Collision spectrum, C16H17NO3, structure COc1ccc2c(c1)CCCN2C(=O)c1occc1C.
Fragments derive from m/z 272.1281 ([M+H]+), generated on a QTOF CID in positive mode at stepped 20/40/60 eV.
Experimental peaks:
81.034	3	C5H5O+
109.029	100	C6H5O2+
118.066	4	C8H8N+
119.073	3	C8H9N+
130.066	8	C9H8N+
131.073	6	C9H9N+
132.045	3	C8H6NO+
146.061	2	C9H8NO+
147.069	8	C9H9NO+
148.076	17	C9H10NO+
162.056	6	C9H8NO2+
162.092	46	C10H12NO+
190.087	11	C11H12NO2+
272.129	50	C16H18NO3+
CCS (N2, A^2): 160.2
